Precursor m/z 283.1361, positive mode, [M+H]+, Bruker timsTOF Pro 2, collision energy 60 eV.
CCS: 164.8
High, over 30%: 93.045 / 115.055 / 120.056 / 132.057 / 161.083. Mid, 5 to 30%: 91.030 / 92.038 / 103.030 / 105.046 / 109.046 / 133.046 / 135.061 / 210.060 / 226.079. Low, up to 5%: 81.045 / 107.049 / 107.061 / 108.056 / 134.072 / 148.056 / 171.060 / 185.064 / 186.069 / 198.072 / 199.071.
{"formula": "C16H15FN4", "smiles": "Cc1nc(N2CCc3cccc(F)c3C2)c2cc[nH]c2n1"}
